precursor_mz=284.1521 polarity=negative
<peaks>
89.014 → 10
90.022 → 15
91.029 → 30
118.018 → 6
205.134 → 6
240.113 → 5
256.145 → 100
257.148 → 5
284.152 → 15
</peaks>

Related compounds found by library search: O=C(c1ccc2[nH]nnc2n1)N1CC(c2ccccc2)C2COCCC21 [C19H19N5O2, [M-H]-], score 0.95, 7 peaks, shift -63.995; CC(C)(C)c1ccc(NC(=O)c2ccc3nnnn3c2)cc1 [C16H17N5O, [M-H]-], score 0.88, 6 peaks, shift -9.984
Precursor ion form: [M-H]-
Empirical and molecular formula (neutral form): C15H19N5O
Annotated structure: CC1(C)CN(C(=O)c2ccc3[nH]nnc3n2)C2CCCC21
Any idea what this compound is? 3,3-dimethyl-1-{1H-[1,2,3]triazolo[4,5-b]pyridine-5-carbonyl}-octahydrocyclopenta[b]pyrrole
Instrument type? Bruker timsTOF Pro 2
Energy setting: 40 eV
Collision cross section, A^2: 173.4
